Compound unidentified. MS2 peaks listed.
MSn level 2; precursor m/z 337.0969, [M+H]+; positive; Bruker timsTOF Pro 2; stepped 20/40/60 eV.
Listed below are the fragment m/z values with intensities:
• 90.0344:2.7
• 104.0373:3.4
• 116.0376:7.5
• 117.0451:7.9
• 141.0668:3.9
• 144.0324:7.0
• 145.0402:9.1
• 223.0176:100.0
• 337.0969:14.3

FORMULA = C14H16N4O4S
SMILES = CS(=O)(=O)c1nc(C(=O)N2CCC(C(N)=O)C2)c2ccccn12
NAME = 1-{3-methanesulfonylimidazo[1,5-a]pyridine-1-carbonyl}pyrrolidine-3-carboxamide
